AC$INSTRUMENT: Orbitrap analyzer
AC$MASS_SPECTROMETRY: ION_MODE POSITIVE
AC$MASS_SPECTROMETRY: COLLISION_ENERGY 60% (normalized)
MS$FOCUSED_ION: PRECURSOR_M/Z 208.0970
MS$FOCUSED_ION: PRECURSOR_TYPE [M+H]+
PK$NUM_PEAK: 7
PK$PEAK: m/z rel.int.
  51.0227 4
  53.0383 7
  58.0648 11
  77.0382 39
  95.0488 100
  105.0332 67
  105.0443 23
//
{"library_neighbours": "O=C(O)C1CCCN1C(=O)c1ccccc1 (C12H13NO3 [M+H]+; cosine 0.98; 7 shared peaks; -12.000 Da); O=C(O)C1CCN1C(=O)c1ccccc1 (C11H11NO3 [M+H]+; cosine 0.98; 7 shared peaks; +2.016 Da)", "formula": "C11H13NO3", "precursor_ion": "C11H14NO3+", "fragments": "105.0332 C7H5O+, 77.0382 C6H5+, 58.0648 C3H8N+, 53.0383 C4H5+, 51.0227 C4H3+", "name": "N-benzoyl-2-methylalanine", "smiles": "CC(C)(NC(=O)c1ccccc1)C(=O)O"}
